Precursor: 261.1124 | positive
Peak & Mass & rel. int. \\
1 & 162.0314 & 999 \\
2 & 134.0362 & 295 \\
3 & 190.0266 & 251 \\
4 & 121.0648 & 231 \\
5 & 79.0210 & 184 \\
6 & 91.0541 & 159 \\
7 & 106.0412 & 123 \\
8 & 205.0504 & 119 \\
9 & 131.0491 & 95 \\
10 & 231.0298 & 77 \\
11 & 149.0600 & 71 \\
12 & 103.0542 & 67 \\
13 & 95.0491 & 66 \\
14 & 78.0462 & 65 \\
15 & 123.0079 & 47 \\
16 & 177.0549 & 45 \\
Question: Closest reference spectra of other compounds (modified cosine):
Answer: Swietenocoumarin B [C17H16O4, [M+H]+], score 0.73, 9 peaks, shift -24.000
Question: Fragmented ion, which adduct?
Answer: [M+H]+
Question: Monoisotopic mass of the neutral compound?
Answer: 260.1049
Question: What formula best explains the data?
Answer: C15H16O4
Question: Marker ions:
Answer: 91.0541 = benzyl/tropylium
Question: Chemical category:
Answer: Coumarins and derivatives / Hydroxycoumarins
Question: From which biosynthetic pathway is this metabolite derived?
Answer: Shikimates and Phenylpropanoids; Coumarins
Question: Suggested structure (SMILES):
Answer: COc1cc2ccc(=O)oc2c(CC=C(C)C)c1O
Question: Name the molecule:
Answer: Cedrelopsin
Question: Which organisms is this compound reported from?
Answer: Clausena excavata, Cedrelopsis grevei
Question: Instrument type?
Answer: Orbitrap ID-X
Question: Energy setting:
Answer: 60% (normalized)
